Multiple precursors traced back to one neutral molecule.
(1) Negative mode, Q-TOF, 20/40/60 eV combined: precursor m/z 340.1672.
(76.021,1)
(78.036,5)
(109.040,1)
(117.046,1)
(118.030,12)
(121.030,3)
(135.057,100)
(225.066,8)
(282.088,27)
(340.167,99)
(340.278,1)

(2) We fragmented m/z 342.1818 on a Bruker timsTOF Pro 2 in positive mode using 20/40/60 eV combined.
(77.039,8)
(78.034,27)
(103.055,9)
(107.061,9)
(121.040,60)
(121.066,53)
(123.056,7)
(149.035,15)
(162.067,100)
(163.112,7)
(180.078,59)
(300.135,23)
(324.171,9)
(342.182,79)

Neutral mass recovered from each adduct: 341.1745 from 340.1672 as [M-H]-; 341.1745 from 342.1818 as [M+H]+.
1. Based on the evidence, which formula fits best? C19H23N3O3
2. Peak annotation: from the [M+H]+ precursor, 180.078 C8H10N3O2+; 162.067 C8H8N3O+; 121.066 C8H9O+; 121.040 C6H5N2O+; 78.034 C5H4N+
3. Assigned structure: c1(C(=O)NC)ccc(C(=O)NC(C)c2ccc(OC(C)C)cc2)cn1
4. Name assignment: N2-methyl-N5-{1-[4-(propan-2-yloxy)phenyl]ethyl}pyridine-2,5-dicarboxamide
